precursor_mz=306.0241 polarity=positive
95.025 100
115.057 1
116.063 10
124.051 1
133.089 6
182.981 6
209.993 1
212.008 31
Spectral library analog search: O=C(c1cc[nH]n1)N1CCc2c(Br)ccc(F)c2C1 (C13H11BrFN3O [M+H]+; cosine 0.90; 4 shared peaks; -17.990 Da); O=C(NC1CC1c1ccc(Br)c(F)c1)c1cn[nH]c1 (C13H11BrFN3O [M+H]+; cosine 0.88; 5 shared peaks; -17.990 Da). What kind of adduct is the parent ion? [M+H]+. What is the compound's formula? C13H12BrN3O. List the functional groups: amide; benzene ring; pyrazole; aryl bromide. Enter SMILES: O=C(c1cc[nH]n1)N1CCc2cc(Br)ccc2C1. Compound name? 6-bromo-2-(1H-pyrazole-3-carbonyl)-1,2,3,4-tetrahydroisoquinoline. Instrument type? Bruker timsTOF Pro 2. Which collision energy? 40 eV. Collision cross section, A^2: 160.8.
